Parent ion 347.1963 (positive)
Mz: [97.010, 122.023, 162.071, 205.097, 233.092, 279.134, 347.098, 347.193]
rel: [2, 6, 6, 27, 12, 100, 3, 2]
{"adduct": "[M+H]+", "formula": "C19H26N2O4", "smiles": "CCOC(=O)C1CCN(C(=O)c2ccnc(OC3CCCC3)c2)CC1", "instrument": "Orbitrap ID-X", "collision_energy": "NCE 30"}
